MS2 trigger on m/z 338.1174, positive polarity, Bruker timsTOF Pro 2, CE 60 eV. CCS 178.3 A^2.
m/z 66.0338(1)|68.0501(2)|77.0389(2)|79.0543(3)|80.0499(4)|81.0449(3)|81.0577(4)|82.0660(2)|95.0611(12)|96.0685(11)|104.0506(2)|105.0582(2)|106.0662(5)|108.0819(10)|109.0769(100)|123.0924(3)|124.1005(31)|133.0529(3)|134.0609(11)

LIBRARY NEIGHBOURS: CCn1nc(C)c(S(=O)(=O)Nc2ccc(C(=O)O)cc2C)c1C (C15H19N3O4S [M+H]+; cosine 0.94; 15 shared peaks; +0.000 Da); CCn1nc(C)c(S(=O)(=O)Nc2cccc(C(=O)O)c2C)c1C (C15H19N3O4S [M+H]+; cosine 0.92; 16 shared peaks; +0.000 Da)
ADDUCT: [M+H]+
CANDIDATE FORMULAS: C15H19N3O4S (+1.5 ppm), C7H19Cl2F2N9 (-2.2 ppm), C16H15N7S (-2.5 ppm), C14H22F2NO2PS (+7.2 ppm); 68 CHNOPSFCl formulas within 10 ppm
FORMULA: C15H19N3O4S
SMILES: CCn1nc(C)c(S(=O)(=O)Nc2ccc(C(=O)O)c(C)c2)c1C
